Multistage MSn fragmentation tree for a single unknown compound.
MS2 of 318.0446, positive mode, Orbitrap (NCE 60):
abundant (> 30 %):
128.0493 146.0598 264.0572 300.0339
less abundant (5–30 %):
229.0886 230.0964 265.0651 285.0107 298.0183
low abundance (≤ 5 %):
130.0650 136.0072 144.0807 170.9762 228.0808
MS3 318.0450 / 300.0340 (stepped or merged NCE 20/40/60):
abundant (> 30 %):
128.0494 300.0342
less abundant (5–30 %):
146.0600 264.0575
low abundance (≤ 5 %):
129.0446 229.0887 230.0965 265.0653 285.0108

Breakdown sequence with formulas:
C17H14Cl2NO+, minus H2O gives C17H12Cl2N+
1. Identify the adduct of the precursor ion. [M+H]+
2. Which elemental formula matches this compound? C17H13Cl2NO
3. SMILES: OC(Cc1ccc2ccccc2n1)c1ccc(Cl)c(Cl)c1
